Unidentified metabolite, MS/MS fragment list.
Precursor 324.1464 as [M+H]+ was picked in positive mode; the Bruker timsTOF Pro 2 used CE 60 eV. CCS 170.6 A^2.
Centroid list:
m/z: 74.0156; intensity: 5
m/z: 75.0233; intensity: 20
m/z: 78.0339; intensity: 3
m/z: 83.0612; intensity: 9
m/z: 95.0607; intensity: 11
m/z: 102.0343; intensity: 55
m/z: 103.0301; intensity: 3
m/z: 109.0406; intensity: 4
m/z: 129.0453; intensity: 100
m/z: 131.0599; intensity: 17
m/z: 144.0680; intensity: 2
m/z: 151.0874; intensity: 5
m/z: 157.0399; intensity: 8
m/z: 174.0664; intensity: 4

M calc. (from [M+H]+): 324.1464 - 1.0073 = 323.1391 Da
Got 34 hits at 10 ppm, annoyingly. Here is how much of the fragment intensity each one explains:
C14H18FN5O3 -0.8 ppm, 100%
C15H22N3O3P -2.3 ppm, 100%
C17H17N5O2 +2.8 ppm, 100%
C12H18ClN9 +5.4 ppm, 100%
Equal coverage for C17H17N5O2 and C12H18ClN9 in the MS/MS; the formula we report is C17H17N5O2 (+2.8 ppm, RDBE 12).
The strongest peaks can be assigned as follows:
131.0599 C8H7N2+, loss of C9H11N3O2
129.0453 C8H5N2+, loss of C9H13N3O2
102.0343 C7H4N+, loss of C10H14N4O2
95.0607 C5H7N2+, loss of C12H11N3O2
83.0612 C4H7N2+, loss of C13H11N3O2
Fragment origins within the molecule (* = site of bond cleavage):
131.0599 *c1ccnc2ccncc12
129.0453 *c1ccnc2ccncc12
95.0607 *C(*)c1ccnn1C
83.0612 *c1ccnn1C
ID: Cn1nccc1C1OCCC1NC(=O)c1ccnc2ccncc12  FORMULA: C17H17N5O2
